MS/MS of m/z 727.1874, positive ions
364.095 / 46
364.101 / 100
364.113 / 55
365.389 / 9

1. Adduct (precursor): [2M+H]+
2. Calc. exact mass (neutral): 363.0905
3. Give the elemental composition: C18H19Cl2N3O
4. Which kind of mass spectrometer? Bruker timsTOF Pro 2
5. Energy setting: 20 eV
6. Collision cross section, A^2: 255.5
